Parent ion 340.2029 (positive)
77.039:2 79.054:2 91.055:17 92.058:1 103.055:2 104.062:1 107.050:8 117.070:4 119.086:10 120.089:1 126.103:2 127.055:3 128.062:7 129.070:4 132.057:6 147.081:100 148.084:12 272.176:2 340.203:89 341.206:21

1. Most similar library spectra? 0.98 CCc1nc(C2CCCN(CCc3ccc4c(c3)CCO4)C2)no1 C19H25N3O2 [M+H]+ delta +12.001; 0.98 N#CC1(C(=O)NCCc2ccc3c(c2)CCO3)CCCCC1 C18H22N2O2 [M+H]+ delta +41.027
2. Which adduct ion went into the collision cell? [M+H]+
3. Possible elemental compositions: C12H27ClFN7O (+1.9 ppm), C19H30ClNO2 (-2.6 ppm), C20H25N3O2 (+2.8 ppm); 29 CHNOPSFCl formulas within 10 ppm
4. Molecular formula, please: C20H25N3O2
5. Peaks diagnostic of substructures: 107.050 = hydroxybenzyl; 91.055 = benzyl/tropylium; 77.039 = phenyl
6. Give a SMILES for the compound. C1COc2ccc(CCN3CCCC(c4noc(C5CC5)n4)C3)cc21
7. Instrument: Bruker timsTOF Pro 2
8. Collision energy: stepped 20/40/60 eV
9. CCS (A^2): 187.8
